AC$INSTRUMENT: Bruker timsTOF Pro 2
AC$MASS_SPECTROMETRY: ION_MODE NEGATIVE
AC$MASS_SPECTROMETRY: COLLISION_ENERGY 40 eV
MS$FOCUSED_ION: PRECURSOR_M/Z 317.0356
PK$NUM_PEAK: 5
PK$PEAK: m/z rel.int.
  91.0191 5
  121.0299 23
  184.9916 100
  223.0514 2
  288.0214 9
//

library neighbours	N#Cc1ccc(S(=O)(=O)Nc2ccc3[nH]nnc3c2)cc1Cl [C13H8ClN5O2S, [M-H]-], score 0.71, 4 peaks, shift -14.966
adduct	[M-H]-
formula	C13H10N4O4S
groups	aniline nitrogen, sulfonamide, benzene ring
name	N-(1H-1,2,3-benzotriazol-5-yl)-1,3-dioxaindane-5-sulfonamide
smiles	O=S(=O)(Nc1ccc2[nH]nnc2c1)c1ccc2c(c1)OCO2
